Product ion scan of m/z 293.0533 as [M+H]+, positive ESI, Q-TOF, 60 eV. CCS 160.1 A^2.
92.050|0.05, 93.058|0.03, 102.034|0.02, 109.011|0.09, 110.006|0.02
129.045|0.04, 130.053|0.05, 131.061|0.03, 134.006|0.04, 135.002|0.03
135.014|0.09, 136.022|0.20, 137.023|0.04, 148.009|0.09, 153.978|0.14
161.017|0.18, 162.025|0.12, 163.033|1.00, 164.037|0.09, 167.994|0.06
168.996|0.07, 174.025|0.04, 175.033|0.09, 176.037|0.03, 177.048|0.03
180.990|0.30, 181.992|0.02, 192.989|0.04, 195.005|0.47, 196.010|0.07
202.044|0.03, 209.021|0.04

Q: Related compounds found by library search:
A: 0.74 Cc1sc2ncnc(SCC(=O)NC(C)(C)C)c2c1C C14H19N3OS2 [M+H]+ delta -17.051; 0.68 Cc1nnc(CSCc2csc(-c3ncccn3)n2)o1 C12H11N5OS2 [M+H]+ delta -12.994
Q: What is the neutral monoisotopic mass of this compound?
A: 292.0453
Q: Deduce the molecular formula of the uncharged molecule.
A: C12H12N4OS2
Q: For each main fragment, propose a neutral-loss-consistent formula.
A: 209.021 C9H9N2S2+, 195.005 C8H7N2S2+, 180.990 C7H5N2S2+, 163.033 C8H7N2S+, 162.025 C8H6N2S+, 161.017 C8H5N2S+, 148.009 C7H4N2S+, 134.006 C7H4NS+
Q: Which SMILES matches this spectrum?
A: c1(CSc2ncnc3sc(C)c(C)c23)nnc(C)o1
Q: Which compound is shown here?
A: 2-[({5,6-dimethylthieno[2,3-d]pyrimidin-4-yl}sulfanyl)methyl]-5-methyl-1,3,4-oxadiazole
